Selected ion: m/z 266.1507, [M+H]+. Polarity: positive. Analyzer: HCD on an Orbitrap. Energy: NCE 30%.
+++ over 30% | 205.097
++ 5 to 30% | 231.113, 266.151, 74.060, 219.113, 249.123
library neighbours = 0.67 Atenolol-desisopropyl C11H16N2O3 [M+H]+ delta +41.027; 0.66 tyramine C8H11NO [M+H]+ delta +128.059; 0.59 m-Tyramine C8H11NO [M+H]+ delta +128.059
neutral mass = 265.1426
candidate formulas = C13H19N3O3 (+2.9 ppm), C11H24NO4P (-3.3 ppm), C12H24ClNO3 (-4.0 ppm); 5 CHNOPSFCl formulas within 5 ppm
formula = C13H19N3O3
precursor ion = C13H20N3O3+
smiles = NCC(O)CNc1ccc(N2CCOCC2=O)cc1
